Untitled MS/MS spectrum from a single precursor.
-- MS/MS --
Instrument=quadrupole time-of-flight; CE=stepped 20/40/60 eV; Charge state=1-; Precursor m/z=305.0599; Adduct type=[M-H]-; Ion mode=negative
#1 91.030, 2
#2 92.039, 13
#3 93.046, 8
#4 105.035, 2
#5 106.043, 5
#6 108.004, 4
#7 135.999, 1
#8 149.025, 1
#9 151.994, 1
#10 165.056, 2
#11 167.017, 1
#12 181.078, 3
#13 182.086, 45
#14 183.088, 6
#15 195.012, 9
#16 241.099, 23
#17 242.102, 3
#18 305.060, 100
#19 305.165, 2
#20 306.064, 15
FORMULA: C14H14N2O4S
SMILES: COC(=O)c1ccc(S(=O)(=O)Nc2ccncc2)c(C)c1
NAME: methyl 3-methyl-4-[(pyridin-4-yl)sulfamoyl]benzoate
